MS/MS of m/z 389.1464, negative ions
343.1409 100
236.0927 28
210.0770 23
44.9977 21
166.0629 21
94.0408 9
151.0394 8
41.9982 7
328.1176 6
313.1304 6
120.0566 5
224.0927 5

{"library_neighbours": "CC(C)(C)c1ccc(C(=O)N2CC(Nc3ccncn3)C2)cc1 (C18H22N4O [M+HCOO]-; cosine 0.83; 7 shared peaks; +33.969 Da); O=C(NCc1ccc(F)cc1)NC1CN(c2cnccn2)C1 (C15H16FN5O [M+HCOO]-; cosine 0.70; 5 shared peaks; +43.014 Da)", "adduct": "[M+HCOO]-", "formula": "C17H20N4O4", "smiles": "COc1cc(C(=O)NC2CN(c3cnccn3)C2)cc(OC)c1OC", "instrument": "Orbitrap ID-X, MSn scans merged into one pseudo-MS2", "collision_energy": "stepped or merged NCE 15/20/40/60"}
